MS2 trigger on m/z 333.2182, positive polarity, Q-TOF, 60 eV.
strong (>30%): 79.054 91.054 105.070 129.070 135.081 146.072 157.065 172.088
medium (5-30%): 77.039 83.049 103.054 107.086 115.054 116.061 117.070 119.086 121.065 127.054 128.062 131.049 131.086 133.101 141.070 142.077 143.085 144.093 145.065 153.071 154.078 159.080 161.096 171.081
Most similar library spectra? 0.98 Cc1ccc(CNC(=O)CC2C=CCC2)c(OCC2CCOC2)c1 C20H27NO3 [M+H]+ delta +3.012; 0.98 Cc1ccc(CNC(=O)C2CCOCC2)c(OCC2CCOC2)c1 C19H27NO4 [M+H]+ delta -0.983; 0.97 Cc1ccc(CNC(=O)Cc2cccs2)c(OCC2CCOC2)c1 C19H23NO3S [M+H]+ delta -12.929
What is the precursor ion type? [M+H]+
Mass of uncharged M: 332.2100
Formulas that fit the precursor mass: C16H29FN2O4 (-0.6 ppm), C19H28N2O3 (+2.8 ppm), C9H26F2N8O3 (+4.0 ppm), C17H25FN6 (-4.7 ppm), C12H25FN8O2 (+7.4 ppm); 18 CHNOPSFCl formulas within 10 ppm
State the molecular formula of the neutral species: C19H28N2O3
Functional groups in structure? urea; benzene ring
What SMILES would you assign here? Cc1ccc(CNC(=O)N(C)C2CCC2)c(OCC2CCOC2)c1
Exam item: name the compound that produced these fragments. 3-cyclobutyl-3-methyl-1-({4-methyl-2-[(oxolan-3-yl)methoxy]phenyl}methyl)urea
